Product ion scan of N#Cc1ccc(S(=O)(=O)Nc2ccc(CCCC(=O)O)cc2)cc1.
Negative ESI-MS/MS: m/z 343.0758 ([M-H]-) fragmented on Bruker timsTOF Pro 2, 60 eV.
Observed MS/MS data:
strong (>30%): 102.034 [C7H4N-] 118.029
medium (5-30%): 90.034 [C6H4N-] 165.996 [C7H4NO2S-] 191.061 217.076 219.095
weak (<5%): 117.045 118.065 [C8H8N-]
